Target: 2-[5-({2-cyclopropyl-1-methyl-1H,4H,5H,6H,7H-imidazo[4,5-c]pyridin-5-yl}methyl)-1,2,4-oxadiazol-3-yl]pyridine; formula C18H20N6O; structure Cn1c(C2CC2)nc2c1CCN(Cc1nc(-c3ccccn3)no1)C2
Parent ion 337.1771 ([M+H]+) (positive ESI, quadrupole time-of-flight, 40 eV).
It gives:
120.056/2.2
134.084/2.9
149.108/100.0
161.108/17.1
163.123/3.8
189.078/2.1
190.134/43.5
CCS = 249.0
